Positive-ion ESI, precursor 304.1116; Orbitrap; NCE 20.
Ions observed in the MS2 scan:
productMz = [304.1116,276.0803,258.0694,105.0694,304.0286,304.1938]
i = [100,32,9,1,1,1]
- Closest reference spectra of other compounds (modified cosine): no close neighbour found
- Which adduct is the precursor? [M+H]+
- Formulas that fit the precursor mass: C15H17N3O2S (+0.6 ppm), C8H17N9S2 (-1.7 ppm), C9H23Cl2N5S (-2.6 ppm), C12H15F2N3O4 (+4.2 ppm), C9H20Cl2FN5O (+4.7 ppm); 22 CHNOPSFCl formulas within 5 ppm
- Give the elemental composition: C15H17N3O2S
- What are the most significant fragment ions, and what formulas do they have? 276.0803 C13H14N3O2S+; 258.0694 C13H12N3OS+
- Substructures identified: ester; aniline nitrogen; thioether; benzene ring; pyrimidine
- Deduced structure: CCOC(=O)c1cnc(SC)nc1Nc1ccccc1C
